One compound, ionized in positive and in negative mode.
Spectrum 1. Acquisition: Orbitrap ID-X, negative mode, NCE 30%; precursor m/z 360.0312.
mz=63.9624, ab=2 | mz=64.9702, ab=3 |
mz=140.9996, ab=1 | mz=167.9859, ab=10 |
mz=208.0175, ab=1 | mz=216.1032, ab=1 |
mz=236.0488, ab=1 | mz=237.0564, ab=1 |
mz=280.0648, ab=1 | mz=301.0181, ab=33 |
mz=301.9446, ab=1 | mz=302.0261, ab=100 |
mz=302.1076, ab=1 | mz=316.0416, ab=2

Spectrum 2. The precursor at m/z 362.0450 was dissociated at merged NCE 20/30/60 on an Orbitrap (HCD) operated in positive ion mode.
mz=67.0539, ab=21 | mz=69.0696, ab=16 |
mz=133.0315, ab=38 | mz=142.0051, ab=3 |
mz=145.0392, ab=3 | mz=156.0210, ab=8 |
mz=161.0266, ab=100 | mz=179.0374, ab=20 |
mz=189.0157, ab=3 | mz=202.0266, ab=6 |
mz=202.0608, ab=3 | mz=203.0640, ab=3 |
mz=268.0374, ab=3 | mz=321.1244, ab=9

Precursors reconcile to 361.0385 from 360.0312 as [M-H]-; 361.0377 from 362.0450 as [M+H]+.
formula: C14H16ClNO6S
fragments: from the [M+H]+ precursor, 161.0266 C6H9O3S+, 156.0210 C7H7ClNO+, 133.0315 C5H9O2S+, 69.0696 C5H9+, 67.0539 C5H7+
smiles: O=C(O)COc1ccc(NC(=O)CC2CCS(=O)(=O)C2)cc1Cl
